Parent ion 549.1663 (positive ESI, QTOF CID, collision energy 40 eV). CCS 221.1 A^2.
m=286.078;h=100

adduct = [2M+Na]+
formula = C10H12F3N3O2
